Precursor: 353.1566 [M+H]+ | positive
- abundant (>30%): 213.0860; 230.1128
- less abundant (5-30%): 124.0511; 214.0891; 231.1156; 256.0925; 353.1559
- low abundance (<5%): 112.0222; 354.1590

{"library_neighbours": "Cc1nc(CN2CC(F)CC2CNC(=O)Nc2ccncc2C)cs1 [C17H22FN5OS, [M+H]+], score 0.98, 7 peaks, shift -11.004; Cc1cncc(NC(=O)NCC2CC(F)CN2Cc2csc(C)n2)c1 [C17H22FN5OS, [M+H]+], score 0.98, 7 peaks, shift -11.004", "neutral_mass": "352.1482", "candidate_formulas": "C16H23F3O5 (-1.2 ppm), C15H21FN6OS (+3.3 ppm), C15H16N10O (-4.3 ppm); 62 CHNOPSFCl formulas within 10 ppm", "formula": "C15H21FN6OS", "precursor_ion": "C15H22FN6OS+", "fragments": "256.0925 C11H15FN3OS+, 230.1128 C10H17FN3S+, 213.0860 C10H14FN2S+, 124.0511 C5H6N3O+", "smiles": "Cc1nc(CN2CC(F)CC2CNC(=O)Nc2ccnn2C)cs1", "instrument": "Bruker timsTOF Pro 2", "collision_energy": "20 eV", "ccs": "181.7"}
